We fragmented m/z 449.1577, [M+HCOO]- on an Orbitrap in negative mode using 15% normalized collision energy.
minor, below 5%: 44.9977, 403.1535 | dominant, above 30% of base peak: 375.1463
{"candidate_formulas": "C13H30ClFN6OS2 (0.0 ppm), C21H20N6O3 (-0.5 ppm), C18H29FN2O3S2 (-2.1 ppm), C10H22F6N6O4 (-2.9 ppm), C19H33O3PS2 (-3.4 ppm); 75 CHNOPSFCl formulas within 5 ppm", "formula": "C21H20N6O3", "groups": "amide, lactam, benzene ring, morpholine", "smiles": "C1(=O)COCC(CC2CN(C(=O)c3cccc(-n4cnnn4)c3)c3ccccc32)N1"}
